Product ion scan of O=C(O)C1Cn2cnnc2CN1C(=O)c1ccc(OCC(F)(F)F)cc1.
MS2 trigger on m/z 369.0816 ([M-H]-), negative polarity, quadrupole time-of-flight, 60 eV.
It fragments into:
160.0407 ; intensité 100 / 106.0426 ; intensité 78 / 92.0270 ; intensité 69 / 175.0381 ; intensité 20 / 68.9959 ; intensité 8
134.0373 ; intensité 6 / 120.0227 ; intensité 5 / 94.0403 ; intensité 3
Collision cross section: 186.8
